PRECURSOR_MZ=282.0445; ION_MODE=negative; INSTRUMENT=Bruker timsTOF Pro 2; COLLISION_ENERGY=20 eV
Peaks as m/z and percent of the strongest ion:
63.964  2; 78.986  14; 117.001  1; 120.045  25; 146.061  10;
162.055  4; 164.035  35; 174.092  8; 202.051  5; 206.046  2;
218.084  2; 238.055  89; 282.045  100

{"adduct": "[M-H]-", "formula": "C12H13NO5S", "smiles": "O=C(O)c1cccc(C(=O)NC2CCS(=O)(=O)C2)c1"}
